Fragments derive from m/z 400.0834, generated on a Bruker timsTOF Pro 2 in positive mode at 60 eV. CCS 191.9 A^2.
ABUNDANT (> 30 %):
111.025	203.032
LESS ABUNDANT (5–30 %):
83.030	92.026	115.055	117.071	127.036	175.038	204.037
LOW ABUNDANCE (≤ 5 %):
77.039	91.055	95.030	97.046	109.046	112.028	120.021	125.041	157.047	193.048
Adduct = [M+H]+
Formula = C18H16F3NO4S
Smiles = O=C(NC1CS(=O)(=O)Cc2ccccc21)c1ccc(OCC(F)(F)F)cc1
